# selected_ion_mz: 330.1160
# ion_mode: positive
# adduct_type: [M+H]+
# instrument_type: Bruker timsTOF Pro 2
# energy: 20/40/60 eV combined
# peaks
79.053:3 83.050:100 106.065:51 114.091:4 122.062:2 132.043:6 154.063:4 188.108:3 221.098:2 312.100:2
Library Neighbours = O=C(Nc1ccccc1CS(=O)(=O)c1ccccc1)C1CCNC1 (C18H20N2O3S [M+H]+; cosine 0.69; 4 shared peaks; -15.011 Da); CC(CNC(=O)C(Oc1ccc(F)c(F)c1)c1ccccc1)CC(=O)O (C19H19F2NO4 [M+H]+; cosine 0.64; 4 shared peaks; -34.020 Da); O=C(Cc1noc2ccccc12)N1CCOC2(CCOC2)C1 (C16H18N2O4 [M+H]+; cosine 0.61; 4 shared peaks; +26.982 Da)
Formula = C18H19NO3S
Fragments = 132.043 C8H6NO+, 106.065 C7H8N+, 83.050 C5H7O+
Smiles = c1cccc(CS(=O)(=O)c2ccccc2)c1NC(=O)C1CC1C
